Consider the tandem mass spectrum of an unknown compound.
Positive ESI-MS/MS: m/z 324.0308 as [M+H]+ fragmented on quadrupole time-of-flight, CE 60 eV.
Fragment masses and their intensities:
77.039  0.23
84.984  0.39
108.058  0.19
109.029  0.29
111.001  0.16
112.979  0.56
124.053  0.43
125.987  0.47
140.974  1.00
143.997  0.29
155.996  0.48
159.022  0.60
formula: C11H14ClNO6S
smiles: CN(CC(=O)O)S(=O)(=O)c1cc(Cl)c(OC)cc1OC
